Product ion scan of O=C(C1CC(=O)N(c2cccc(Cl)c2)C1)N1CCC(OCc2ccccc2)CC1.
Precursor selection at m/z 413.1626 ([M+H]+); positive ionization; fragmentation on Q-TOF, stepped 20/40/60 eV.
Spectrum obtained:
84.0813 4, 91.0546 100, 117.0580 4, 140.0268 15, 166.0869 2, 184.0976 13, 230.0739 29, 274.1447 5, 413.1639 24
